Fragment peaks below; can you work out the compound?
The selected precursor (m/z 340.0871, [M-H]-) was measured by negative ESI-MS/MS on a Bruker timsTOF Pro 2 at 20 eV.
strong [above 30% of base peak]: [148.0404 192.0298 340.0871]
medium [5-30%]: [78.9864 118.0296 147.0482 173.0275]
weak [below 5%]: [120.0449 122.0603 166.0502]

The [M-H]- assignment implies a neutral mass of 340.0871 + 1.0073 = 341.0944 Da.
Of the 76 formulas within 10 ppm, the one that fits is C15H19NO6S (+3.1 ppm, RDBE 7).
So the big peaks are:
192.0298 C9H6NO4-, loss of C6H12O2S
173.0275 C7H9O3S-, loss of C8H9NO3
148.0404 C8H6NO2-, loss of C7H12O4S
147.0482 C6H11O2S-, loss of C9H7NO4
118.0296 C7H4NO-, loss of C8H14O5S
78.9864 CH3O2S-, loss of C14H15NO4
Substructure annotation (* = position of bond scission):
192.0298 *C(=O)Nc1ccc(C(=O)O)c(OC)c1
173.0275 *C(=O)CS(=O)(=O)C1CCCC1
147.0482 *CS(=O)(=O)C1CCCC1
118.0296 *Nc1ccc(*)c(OC)c1
Best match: COc1cc(NC(=O)CS(=O)(=O)C2CCCC2)ccc1C(=O)O [C15H19NO6S]
